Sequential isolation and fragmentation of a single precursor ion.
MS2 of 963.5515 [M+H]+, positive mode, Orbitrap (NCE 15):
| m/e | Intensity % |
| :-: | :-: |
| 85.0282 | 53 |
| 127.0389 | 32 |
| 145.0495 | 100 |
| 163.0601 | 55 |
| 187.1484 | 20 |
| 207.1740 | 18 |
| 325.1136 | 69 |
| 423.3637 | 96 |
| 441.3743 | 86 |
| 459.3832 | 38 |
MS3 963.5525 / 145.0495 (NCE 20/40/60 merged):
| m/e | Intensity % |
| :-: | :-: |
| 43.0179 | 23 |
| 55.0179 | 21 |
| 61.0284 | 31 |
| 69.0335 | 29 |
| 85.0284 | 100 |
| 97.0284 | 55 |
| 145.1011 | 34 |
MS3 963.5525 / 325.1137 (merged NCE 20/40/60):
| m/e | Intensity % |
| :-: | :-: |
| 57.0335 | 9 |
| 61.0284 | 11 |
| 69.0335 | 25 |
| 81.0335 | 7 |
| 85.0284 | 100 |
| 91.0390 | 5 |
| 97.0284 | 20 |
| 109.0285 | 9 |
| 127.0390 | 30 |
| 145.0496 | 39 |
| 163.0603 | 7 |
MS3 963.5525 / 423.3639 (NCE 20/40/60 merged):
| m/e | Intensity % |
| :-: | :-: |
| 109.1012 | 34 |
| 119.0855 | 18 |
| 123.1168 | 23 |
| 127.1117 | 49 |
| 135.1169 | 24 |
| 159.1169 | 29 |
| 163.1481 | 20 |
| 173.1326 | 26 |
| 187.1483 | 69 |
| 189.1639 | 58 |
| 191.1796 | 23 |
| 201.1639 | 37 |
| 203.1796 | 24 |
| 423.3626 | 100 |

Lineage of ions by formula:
C48H83O19+, minus C42H74O15 gives C6H9O4+
C48H83O19+, minus C36H62O9 gives C12H21O10+
Q: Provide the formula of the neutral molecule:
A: C48H82O19
Q: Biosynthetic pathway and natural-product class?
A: Terpenoids / Triterpenoids
Q: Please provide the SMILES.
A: CC(CCC(OC1OC(COC2OC(CO)C(O)C(O)C2O)C(O)C(O)C1O)C(C)(C)O)C1CCC2(C)C3CC=C4C(CCC(OC5OC(CO)C(O)C(O)C5O)C4(C)C)C3(C)C(O)CC12C
Q: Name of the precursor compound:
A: Mogroside III
Q: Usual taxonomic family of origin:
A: Cucurbitaceae
